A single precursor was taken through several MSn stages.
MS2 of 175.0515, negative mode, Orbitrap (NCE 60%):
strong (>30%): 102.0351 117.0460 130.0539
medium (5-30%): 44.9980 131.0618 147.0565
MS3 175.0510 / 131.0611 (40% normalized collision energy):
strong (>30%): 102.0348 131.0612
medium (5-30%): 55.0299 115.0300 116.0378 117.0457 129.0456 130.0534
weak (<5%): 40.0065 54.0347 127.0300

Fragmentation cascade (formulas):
C9H7N2O2-, minus CO2 gives C8H7N2-
1. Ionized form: [M-H]-
2. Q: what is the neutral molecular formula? C9H8N2O2
3. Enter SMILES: O=C(O)Cn1cnc2ccccc21
